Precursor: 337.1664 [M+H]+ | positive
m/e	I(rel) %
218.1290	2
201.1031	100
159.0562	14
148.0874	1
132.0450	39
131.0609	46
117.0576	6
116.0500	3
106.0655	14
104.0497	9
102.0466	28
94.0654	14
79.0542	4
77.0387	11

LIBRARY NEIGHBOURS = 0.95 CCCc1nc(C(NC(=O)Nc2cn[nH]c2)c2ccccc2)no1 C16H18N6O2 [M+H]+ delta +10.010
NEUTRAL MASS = 336.1586
FORMULA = C19H20N4O2
SMILES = CCCc1nc(C(NC(=O)Nc2ccccc2)c2ccccc2)no1
NAME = 3-phenyl-1-[phenyl(5-propyl-1,2,4-oxadiazol-3-yl)methyl]urea
INSTRUMENT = Bruker timsTOF Pro 2
COLLISION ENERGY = 20/40/60 eV combined
CCS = 180.6
